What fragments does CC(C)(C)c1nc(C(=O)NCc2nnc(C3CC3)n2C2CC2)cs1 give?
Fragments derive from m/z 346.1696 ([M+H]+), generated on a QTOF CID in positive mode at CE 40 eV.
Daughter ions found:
68.0498 10
93.0454 10 C5H5N2+
94.0658 11
95.0609 4
121.0768 4
122.0722 15 C6H8N3+
134.0721 13 C7H8N3+
147.0798 6
150.1034 14 C8H12N3+
161.0954 5
162.1035 93 C9H12N3+
167.0645 4 C8H11N2S+
168.0485 100 C8H10NOS+
170.0454 6
182.1000 5
346.1696 13 C17H24N5OS+
